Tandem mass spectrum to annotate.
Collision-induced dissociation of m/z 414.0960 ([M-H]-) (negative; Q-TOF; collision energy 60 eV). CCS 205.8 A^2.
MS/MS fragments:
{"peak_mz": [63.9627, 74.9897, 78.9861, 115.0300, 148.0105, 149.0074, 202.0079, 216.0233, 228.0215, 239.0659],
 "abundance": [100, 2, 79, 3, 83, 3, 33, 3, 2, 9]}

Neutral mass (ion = [M-H]-): 414.0960 + 1.0073 = 415.1033 Da.
Formula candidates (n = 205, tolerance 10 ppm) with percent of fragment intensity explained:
C16H24ClF2NO5S +0.2 ppm, 99%
C17H22FN3O4S2 -0.7 ppm, 99%
C15H16F3N7O2S -1.3 ppm, 100%
C18H26NO4PS2 -2.0 ppm, 100%
C20H21N3O3S2 +2.0 ppm, 99%
Result: C20H21N3O3S2 (+2.0 ppm, RDBE 12). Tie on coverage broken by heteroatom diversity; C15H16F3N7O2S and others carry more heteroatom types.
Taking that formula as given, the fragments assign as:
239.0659 C14H11N2S-, loss of C6H9NO3S
216.0233 C10H6N3OS-, loss of C10H14O2S
202.0079 C9H4N3OS-, loss of C11H16O2S
148.0105 C7H4N2S-, loss of C13H16NO3S
78.9861 CH3O2S-, loss of C19H17N3OS
63.9627 O2S-, loss of C20H20N3OS
Name: 1-benzyl-N-(3-methyl-1,1-dioxo-1lambda6-thiolan-3-yl)-3-(thiophen-2-yl)-1H-pyrazole-4-carboxamide; Formula: C20H21N3O3S2; SMILES: CC1(NC(=O)c2cn(Cc3ccccc3)nc2-c2cccs2)CCS(=O)(=O)C1
